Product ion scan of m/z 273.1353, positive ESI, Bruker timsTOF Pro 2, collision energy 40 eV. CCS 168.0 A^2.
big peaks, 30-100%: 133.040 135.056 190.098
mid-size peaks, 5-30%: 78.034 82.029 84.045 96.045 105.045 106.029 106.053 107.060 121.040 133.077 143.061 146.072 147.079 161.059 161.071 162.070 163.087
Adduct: [M+H]+
Neutral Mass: 272.1273
Precursor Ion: C14H17N4O2+
Fragments: 190.098 C10H12N3O+; 135.056 C7H7N2O+; 133.040 C7H5N2O+; 106.053 C6H6N2+; 78.034 C5H4N+
Formula: C14H16N4O2
Rdbe: 9
Groups: amide; aniline nitrogen; pyridine
Smiles: C=CCNC(=O)c1ccc(NCc2cc(C)on2)nc1
